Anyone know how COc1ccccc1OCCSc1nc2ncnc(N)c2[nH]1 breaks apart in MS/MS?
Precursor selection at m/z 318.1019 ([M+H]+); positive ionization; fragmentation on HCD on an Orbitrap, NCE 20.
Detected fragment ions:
major, >30% | 194.049 [C7H8N5S+] 318.102 [C14H16N5O2S+]
moderate, 5-30% | 166.018 [C5H4N5S+]
minor, <5% | 167.026
